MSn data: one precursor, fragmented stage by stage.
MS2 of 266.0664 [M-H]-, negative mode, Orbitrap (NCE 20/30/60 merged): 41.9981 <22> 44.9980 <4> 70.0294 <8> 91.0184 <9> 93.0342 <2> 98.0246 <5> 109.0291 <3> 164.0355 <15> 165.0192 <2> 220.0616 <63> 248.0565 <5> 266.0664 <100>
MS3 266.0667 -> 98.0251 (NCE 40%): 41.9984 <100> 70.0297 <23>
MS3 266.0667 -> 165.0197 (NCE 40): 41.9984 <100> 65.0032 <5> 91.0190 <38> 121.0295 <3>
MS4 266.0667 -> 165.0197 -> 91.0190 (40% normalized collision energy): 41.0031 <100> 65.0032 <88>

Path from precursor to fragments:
C12H12NO6- -(C8H8O4)-> C4H4NO2-
- Neutral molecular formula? C12H13NO6
- Write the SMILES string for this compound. CC(O)(CNC(=O)c1ccc2c(c1)OCO2)C(=O)O
